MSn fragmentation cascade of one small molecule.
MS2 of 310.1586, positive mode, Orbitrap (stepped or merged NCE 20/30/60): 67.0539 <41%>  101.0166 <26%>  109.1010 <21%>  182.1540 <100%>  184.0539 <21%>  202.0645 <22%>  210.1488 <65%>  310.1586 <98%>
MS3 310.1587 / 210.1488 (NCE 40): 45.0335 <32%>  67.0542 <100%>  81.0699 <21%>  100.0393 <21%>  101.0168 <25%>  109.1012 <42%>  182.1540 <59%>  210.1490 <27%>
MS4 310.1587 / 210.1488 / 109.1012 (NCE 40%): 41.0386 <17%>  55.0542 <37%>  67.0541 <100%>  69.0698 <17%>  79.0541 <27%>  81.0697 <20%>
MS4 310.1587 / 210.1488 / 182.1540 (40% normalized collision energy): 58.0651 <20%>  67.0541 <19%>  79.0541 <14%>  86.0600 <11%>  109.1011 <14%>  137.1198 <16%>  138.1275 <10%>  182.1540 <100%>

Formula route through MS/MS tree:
C15H24N3O2S+, minus C3H4N2S gives C12H20NO2+, minus C4H7NO2 gives C8H13+
C15H24N3O2S+, minus C3H4N2S gives C12H20NO2+, minus CO gives C11H20NO+
adduct: [M+H]+
formula: C15H23N3O2S
smiles: O=C(CN1CCOC2(CCCCCC2)C1)Nc1nccs1
